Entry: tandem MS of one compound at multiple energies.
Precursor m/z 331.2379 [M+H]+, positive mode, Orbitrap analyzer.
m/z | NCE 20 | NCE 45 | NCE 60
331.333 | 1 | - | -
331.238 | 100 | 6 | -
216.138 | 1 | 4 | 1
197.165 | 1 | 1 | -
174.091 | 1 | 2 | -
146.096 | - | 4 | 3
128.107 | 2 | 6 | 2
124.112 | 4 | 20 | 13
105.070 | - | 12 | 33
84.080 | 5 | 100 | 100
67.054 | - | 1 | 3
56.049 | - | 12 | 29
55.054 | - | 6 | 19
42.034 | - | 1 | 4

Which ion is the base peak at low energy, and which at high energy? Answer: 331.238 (C20H31N2O2+) and 84.080 (C5H10N+), respectively.
Fragments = 124.112 C8H14N+, 105.070 C8H9+, 84.080 C5H10N+, 56.049 C3H6N+, 55.054 C4H7+
Formula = C20H30N2O2
Name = 1-{4-methoxy-[1,4'-bipiperidine]-1'-yl}-2-(3-methylphenyl)ethan-1-one
Smiles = COC1CCN(C2CCN(C(=O)Cc3cccc(C)c3)CC2)CC1
